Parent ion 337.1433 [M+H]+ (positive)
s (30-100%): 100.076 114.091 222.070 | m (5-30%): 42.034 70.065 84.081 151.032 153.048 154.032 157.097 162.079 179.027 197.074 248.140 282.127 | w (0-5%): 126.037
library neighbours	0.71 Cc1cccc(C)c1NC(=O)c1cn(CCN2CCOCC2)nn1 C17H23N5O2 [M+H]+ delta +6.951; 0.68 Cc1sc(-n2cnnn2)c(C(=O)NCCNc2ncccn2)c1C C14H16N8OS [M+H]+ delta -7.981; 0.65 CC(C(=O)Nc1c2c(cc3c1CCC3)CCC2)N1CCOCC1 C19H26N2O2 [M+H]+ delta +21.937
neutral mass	336.1368
candidate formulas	C9H21ClN10S (+0.1 ppm), C9H20F4N6OS (+1.4 ppm), C14H20N6O2S (-2.4 ppm), C8H19F3N6O5 (-2.6 ppm), C22H21FS (+3.6 ppm); 34 CHNOPSFCl formulas within 5 ppm
formula	C14H20N6O2S
diagnostic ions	100.076 = methylene-morpholinium
smiles	Cc1sc(-n2cnnn2)c(C(=O)NCCN2CCOCC2)c1C
instrument	Orbitrap ID-X, MSn scans merged into one pseudo-MS2
collision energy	NCE 15/20/40/60 merged
